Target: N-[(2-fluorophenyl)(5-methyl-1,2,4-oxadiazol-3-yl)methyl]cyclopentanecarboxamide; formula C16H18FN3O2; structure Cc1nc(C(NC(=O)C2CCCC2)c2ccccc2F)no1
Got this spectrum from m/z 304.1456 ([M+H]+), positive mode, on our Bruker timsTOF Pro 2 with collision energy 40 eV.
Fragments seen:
intense (> 30 %): 69.0697; 122.0405; 149.0515; 150.0353; 191.0619
moderate (5–30 %): 95.0292; 120.0374; 124.0558; 166.0779
faint (≤ 5 %): 97.0648; 176.0385
CCS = 169.3
